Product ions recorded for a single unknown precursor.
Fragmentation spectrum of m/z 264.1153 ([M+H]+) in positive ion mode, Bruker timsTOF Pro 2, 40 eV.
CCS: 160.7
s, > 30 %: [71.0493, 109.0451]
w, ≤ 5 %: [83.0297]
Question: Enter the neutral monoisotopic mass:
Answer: 263.1070
Question: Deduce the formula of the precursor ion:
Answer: C13H15FN3O2+
Question: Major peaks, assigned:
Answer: 109.0451 C7H6F+, 71.0493 C4H7O+
Question: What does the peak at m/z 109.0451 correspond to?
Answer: C7H6F+
Question: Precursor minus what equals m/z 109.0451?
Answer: C6H9N3O2
Question: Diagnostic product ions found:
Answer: 109.0451 = fluorobenzyl
Question: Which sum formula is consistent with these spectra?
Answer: C13H14FN3O2
Question: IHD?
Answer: 8
Question: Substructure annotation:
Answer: benzene ring; aryl fluoride
Question: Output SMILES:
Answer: Fc1cccc(CNc2nnc(C3CCCO3)o2)c1
